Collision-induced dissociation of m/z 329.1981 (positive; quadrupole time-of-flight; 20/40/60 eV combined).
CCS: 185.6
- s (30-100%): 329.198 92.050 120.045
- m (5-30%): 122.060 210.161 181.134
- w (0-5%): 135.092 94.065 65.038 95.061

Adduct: [M+H]+
Neutral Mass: 328.1899
Formula: C18H24N4O2
Smiles: CCOCC1CN(C(=O)c2cccnc2C)CC1c1cnn(C)c1
